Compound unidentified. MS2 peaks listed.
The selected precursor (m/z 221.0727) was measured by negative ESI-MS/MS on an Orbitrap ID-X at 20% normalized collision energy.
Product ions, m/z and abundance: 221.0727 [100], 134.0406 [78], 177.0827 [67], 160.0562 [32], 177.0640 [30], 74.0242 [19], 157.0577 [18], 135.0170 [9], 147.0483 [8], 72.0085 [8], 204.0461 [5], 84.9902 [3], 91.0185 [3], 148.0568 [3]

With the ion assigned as [M-H]-, the free molecule has mass 221.0727 + 1.0073 = 222.0800.
Tolerance 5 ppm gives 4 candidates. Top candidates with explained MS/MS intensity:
C6H12ClFN6 +1.7 ppm, 0%
C11H11FN2O2 -2.2 ppm, 79%
C14H10N2O +3.0 ppm, 1%
C12H15O2P -4.5 ppm, 25%
Evidence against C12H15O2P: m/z 134.0406 is matched only by C8H5FN- from C11H11FN2O2.
The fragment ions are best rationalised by C11H11FN2O2 (delta -2.2 ppm, RDBE 7).
The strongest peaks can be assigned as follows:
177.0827 C10H10FN2-, loss of carbon dioxide (CO2)
160.0562 C10H7FN-, loss of CH3NO2
147.0483 C9H6FN-, loss of C2H4NO2
134.0406 C8H5FN-, loss of C3H5NO2
74.0242 C2H4NO2-, loss of C9H6FN; glycinate
Compound: 6-Fluoro-DL-tryptophan. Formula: C11H11FN2O2. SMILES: [nH]1cc(CC(N)C(=O)O)c2ccc(F)cc12.
Closely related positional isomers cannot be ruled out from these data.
